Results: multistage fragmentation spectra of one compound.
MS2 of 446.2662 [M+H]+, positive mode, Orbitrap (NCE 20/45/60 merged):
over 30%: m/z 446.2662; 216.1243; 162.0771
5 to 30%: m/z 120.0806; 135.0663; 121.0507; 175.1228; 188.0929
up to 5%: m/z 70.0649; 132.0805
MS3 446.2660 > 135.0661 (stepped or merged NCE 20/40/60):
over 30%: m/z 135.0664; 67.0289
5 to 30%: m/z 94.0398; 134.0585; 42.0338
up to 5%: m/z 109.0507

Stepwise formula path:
C25H32N7O+ -(C19H25N3O)-> C6H7N4+
1. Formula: C25H31N7O
2. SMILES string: Cc1nnc2ccc(N3CCC(OCC#CCN4CCN(c5ccccc5)CC4)CC3)nn12
